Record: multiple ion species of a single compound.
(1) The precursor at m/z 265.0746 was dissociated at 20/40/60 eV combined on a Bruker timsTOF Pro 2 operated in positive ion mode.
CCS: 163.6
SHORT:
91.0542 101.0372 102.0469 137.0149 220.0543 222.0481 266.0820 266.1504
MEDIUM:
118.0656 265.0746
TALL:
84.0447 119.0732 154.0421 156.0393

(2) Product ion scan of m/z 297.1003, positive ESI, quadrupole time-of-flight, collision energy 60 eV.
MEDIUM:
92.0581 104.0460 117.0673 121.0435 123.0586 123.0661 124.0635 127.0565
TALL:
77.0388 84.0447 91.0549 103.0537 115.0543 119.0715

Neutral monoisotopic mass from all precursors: 296.0935 from 265.0746 as [M+H-CH3OH]+, 296.0930 from 297.1003 as [M+H]+.
Question: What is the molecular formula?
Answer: C14H17ClN2O3
Question: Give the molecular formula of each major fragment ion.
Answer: from the [M+H-CH3OH]+ precursor, 154.0421 C8H9ClN+, 119.0732 C8H9N+, 118.0656 C8H8N+, 91.0542 C7H7+, 84.0447 C4H6NO+
Question: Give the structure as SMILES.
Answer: COC(CNC(=O)C1CCC(=O)N1)c1cccc(Cl)c1
Question: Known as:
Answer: (2R)-N-[2-(3-chlorophenyl)-2-methoxyethyl]-5-oxopyrrolidine-2-carboxamide
